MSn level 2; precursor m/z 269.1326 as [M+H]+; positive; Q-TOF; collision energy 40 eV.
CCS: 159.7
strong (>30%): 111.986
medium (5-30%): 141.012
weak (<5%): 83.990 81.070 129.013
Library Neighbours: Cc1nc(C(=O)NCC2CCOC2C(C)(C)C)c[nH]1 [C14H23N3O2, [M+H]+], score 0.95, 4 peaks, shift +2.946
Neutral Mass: 268.1245
Formula: C13H20N2O2S
Fragments: 141.012 C5H5N2OS+, 111.986 C4H2NOS+, 83.990 C3H2NS+
Rdbe: 5
Name: N-{[(2S,3R)-2-tert-butyloxolan-3-yl]methyl}-1,3-thiazole-4-carboxamide
Smiles: CC(C)(C)C1OCCC1CNC(=O)c1cscn1
